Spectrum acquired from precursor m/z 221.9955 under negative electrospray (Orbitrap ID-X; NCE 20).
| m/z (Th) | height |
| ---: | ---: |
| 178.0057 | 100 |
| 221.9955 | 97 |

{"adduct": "[M-H]-", "neutral_mass": "223.0036", "formula": "C10H6ClNO3", "neutral_losses": "CO2 (carbon dioxide) to 178.0057", "smiles": "O=C(O)c1c[nH]c2ccc(Cl)cc2c1=O"}
